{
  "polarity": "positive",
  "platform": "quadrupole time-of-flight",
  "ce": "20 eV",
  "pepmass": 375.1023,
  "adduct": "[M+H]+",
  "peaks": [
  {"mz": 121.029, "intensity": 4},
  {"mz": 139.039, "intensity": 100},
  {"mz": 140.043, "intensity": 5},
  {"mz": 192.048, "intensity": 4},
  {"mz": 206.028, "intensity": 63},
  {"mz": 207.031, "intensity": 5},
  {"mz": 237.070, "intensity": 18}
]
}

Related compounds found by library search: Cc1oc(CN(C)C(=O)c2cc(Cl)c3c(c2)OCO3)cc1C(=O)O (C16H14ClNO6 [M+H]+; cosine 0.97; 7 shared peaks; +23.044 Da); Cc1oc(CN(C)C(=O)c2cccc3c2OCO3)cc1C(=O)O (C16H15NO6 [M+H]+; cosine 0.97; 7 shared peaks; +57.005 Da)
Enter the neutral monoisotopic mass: 374.0936
Candidate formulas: C17H24FO2PS2 (+2.9 ppm), C18H18N2O5S (+3.7 ppm), C19H11FN6O2 (+6.1 ppm), C21H20F2S2 (-6.5 ppm); 146 CHNOPSFCl formulas within 10 ppm
Which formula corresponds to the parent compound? C18H18N2O5S
Ion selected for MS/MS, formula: C18H19N2O5S+
Q: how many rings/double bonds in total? 11
Elucidated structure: N1C(=O)C(C)Sc2ccc(C(=O)N(C)Cc3cc(C(=O)O)c(C)o3)cc21
